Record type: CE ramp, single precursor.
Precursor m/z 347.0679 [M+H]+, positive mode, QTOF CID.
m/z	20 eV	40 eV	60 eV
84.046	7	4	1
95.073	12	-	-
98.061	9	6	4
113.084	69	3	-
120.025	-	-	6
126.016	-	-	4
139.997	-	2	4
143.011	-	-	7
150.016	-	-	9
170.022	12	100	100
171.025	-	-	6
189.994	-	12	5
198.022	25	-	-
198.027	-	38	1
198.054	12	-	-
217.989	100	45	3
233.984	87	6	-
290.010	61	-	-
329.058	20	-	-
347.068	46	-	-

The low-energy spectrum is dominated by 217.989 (C8H3F3NOS+), the high-energy spectrum by 170.022 (C8H3F3N+).
FRAGMENTS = 329.058 C14H12F3N2O2S+; 290.010 C11H7F3NO3S+; 233.984 C8H3F3NO2S+; 217.989 C8H3F3NOS+; 170.022 C8H3F3N+; 113.084 C6H11NO+; 95.073 C6H9N+
FORMULA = C14H13F3N2O3S
NAME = 2-[4-cyano-3-(trifluoromethyl)benzenesulfonyl]-N-cyclopropylpropanamide
SMILES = CC(C(=O)NC1CC1)S(=O)(=O)c1ccc(C#N)c(C(F)(F)F)c1
